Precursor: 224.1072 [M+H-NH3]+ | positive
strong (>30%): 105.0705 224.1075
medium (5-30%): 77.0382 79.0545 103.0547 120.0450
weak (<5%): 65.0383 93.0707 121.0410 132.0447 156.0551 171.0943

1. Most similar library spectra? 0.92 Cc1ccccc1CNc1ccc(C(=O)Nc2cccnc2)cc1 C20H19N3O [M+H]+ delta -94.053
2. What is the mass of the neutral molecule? 240.1263
3. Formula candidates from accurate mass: C7H18ClFN6 (-0.3 ppm), C15H16N2O (+0.9 ppm), C7H20N4O3S (+3.6 ppm), C10H16F4N2 (+6.3 ppm), C9H18F2N2O3 (-8.6 ppm); 9 CHNOPSFCl formulas within 10 ppm
4. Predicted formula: C15H16N2O
5. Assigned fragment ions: 105.0705 C8H9+, 103.0547 C8H7+, 77.0382 C6H5+
6. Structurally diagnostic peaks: 77.0382 = phenyl
7. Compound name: 4-{[(2-methylphenyl)methyl]amino}benzamide
8. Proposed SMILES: Cc1ccccc1CNc1ccc(C(N)=O)cc1
9. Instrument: Bruker timsTOF Pro 2
10. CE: 20/40/60 eV combined
11. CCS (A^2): 151.5
